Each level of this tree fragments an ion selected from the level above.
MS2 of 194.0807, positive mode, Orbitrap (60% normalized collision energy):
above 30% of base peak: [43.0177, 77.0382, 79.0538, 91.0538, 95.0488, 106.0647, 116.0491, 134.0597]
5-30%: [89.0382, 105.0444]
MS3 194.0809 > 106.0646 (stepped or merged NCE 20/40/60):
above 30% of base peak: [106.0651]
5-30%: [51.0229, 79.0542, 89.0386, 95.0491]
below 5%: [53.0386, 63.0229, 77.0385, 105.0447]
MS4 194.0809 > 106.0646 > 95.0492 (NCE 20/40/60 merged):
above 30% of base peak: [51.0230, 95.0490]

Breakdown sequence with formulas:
C10H12NO3+ -(C3H4O3)-> C7H8N+
- What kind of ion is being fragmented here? [M+H]+
- What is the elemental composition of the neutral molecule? C10H11NO3
- Elucidated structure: CC(=O)N(C)c1ccccc1C(=O)O
